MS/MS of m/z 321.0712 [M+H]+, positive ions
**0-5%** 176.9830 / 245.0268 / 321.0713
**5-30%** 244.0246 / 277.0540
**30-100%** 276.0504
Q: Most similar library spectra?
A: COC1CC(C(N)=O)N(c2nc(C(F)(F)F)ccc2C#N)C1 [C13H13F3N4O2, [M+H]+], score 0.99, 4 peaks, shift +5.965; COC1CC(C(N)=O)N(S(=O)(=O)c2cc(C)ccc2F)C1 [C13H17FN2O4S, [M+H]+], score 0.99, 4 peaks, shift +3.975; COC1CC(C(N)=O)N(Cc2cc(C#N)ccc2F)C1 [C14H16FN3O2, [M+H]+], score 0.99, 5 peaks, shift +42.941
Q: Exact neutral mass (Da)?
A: 320.0642
Q: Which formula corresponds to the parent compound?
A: C12H14F2N2O4S
Q: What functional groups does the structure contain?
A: amide, methoxy, sulfonamide, benzene ring, pyrrolidine, aryl fluoride
Q: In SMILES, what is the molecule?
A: C1C(OC)CC(C(N)=O)N1S(=O)(=O)c1cccc(F)c1F
Q: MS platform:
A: Bruker timsTOF Pro 2
Q: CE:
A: 20 eV
Q: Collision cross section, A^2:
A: 161.7
